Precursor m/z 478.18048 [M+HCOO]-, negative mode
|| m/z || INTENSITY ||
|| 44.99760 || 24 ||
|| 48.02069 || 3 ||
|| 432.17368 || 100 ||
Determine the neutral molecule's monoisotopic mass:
433.1824
Candidate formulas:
C25H27N3O2S (-0.3 ppm), C20H22F3N7O (-3.5 ppm), C16H35NO8S2 (+4.3 ppm); 76 CHNOPSFCl formulas within 5 ppm
What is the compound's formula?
C25H27N3O2S
Which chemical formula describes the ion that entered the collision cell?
C26H28N3O4S-
Which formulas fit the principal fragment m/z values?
432.17368 C25H26N3O2S-
Translate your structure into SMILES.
O=c1ccc2ccc(OCCCCN3CCN(c4cccc5sccc45)CC3)cc2[nH]1
What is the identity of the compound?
Brexpiprazole
MS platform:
Orbitrap ID-X
Which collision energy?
NCE 20
